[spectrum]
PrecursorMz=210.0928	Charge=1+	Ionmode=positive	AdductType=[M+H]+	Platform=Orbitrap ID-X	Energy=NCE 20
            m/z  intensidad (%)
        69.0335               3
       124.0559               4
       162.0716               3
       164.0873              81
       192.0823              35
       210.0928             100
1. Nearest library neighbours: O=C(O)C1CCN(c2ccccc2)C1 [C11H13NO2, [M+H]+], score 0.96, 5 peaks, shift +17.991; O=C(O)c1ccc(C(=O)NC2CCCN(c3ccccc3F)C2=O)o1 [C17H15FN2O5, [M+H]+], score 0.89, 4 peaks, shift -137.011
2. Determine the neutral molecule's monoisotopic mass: 209.0852
3. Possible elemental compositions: C11H12FNO2 (+1.5 ppm), C8H13F2NO3 (-4.0 ppm)
4. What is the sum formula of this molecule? C11H12FNO2
5. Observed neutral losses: H2O (water) to 192.0823; CH2O2 (formic acid (or H2O + CO)) to 164.0873
6. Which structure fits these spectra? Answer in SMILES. O=C(O)C1CCN(c2ccccc2F)C1
